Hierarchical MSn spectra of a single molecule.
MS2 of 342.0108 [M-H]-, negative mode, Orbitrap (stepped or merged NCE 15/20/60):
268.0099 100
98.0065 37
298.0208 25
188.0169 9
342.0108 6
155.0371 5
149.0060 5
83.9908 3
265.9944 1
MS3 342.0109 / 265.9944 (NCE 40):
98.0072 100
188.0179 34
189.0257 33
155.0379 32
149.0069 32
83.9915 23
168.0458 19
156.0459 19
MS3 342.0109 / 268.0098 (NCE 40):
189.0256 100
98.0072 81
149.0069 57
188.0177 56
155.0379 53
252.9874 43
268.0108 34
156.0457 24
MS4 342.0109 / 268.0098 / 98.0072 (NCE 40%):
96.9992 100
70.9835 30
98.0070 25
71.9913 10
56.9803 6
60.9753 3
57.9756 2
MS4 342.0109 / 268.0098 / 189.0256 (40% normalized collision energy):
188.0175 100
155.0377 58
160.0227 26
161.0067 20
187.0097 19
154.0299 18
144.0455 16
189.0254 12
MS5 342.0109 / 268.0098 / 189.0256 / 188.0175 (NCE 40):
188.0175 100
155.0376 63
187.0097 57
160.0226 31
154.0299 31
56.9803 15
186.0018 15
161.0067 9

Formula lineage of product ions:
C13H12NO6S2-, minus C2H4O3 gives C11H8NO3S2-
C13H12NO6S2-, minus C2H2O3 gives C11H10NO3S2-, minus C7H6O3S gives C4H4NS-
Empirical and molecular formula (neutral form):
C13H13NO6S2
Inferred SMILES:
COc1cc(S(=O)(=O)Nc2ccsc2)cc(C(=O)O)c1OC
